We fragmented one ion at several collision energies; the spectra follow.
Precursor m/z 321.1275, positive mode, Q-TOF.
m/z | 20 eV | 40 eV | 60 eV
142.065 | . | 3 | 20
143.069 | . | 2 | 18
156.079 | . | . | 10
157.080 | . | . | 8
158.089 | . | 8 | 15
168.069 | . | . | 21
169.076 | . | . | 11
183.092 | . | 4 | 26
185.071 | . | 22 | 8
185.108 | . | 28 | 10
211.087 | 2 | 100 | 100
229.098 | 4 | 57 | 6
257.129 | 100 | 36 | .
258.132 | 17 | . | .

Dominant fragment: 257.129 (C15H17N2O2+) at low energy, 211.087 (C13H11N2O+) at high energy.
Adduct	[M+H]+
Formula	C16H20N2O3S
Smiles	CCOC(=O)c1cnc2ccc(C)cc2c1NCCS(C)=O
Name	ethyl 4-[(2-methanesulfinylethyl)amino]-6-methylquinoline-3-carboxylate
